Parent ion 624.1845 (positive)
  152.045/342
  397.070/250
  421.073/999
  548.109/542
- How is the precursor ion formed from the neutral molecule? [M+H]+
- What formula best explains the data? C29H27F2N7O5S
- Structure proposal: CONC(=O)Nc1ccc(-c2sc3c(c2CN(C)C)c(=O)n(-c2ccc(OC)nn2)c(=O)n3Cc2c(F)cccc2F)cc1
- Structure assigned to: Relugolix
- Which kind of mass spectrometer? Orbitrap ID-X
- Collision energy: NCE 30
